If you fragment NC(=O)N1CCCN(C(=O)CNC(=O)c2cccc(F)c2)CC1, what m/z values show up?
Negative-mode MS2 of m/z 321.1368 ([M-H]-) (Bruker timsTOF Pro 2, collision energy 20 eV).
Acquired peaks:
BEGIN PEAKS
278.1313  100
321.1368  9
178.0309  7
END PEAKS
Ion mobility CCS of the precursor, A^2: 171.3
